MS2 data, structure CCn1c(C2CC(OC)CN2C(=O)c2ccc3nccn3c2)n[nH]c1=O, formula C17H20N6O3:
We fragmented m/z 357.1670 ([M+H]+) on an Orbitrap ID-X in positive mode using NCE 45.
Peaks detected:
```text
118.0524 (9) C7H6N2+
119.0602 (7) C7H7N2+
135.0552 (5) C7H7N2O+
145.0395 (100) C8H5N2O+
147.0551 (37) C8H7N2O+
164.0818 (5) C8H10N3O+
186.0661 (4) C10H8N3O+
203.0688 (4)
218.0925 (9) C11H12N3O2+
258.0984 (4)
329.1354 (10) C15H17N6O3+
357.1667 (11) C17H21N6O3+
```
